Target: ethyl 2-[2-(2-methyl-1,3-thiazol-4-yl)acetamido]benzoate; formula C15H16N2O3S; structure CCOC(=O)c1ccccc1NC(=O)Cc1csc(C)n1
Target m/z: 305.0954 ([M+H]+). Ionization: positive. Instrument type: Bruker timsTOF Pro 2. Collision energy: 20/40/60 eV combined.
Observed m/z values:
- 30-100%: 70.9953 / 112.0220 / 259.0541
- 5-30%: 92.0498 / 114.0183 / 120.0449 / 140.0170 / 166.0868 / 305.0959
